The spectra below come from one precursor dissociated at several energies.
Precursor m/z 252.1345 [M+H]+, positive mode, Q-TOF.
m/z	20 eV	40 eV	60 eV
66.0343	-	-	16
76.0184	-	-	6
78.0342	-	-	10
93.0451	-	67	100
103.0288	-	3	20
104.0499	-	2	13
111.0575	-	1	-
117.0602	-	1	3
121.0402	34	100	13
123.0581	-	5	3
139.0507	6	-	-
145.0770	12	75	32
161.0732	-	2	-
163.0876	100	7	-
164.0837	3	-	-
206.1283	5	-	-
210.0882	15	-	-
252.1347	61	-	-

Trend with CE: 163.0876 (C9H11N2O+) dominant early, 93.0451 (C5H5N2+) dominant late.
{"fragments": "210.0882 C9H12N3O3+, 163.0876 C9H11N2O+, 145.0770 C9H9N2+, 121.0402 C6H5N2O+, 104.0499 C7H6N+, 103.0288 C6H3N2+, 93.0451 C5H5N2+", "formula": "C12H17N3O3", "smiles": "CC(C)Nc1ncccc1C(=O)NC(C)C(=O)O", "name": "2-({2-[(propan-2-yl)amino]pyridin-3-yl}formamido)propanoic acid"}
